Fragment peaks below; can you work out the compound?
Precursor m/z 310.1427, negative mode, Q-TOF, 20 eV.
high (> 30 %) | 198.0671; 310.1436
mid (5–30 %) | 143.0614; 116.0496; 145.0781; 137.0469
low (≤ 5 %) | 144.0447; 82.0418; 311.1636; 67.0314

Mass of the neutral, [M-H]- basis: 310.1427 + 1.0073 = 311.1500 Da
Candidates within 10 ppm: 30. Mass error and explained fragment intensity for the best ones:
C13H26ClNO5 +0.1 ppm, 80%
C12H26NO6P +0.7 ppm, 83%
C15H17N7O +1.7 ppm, 84%
Fragment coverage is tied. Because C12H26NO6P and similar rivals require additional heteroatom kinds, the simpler C15H17N7O is chosen (+1.7 ppm; RDBE 11).
Interpreting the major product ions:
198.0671 C11H8N3O-, loss of C4H8N4
145.0781 C9H9N2-, loss of C6H7N5O
144.0447 C9H6NO-, loss of C6H10N6
143.0614 C9H7N2-, loss of C6H9N5O
137.0469 C5H5N4O-, loss of C10H11N3
116.0496 C8H6N-, loss of C7H10N6O
The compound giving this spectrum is 3-[(1-methyl-1H-1,2,4-triazol-5-yl)methyl]-1-{[2-(1H-pyrazol-1-yl)phenyl]methyl}urea, C15H17N7O, SMILES Cn1ncnc1CNC(=O)NCc1ccccc1-n1cccn1.
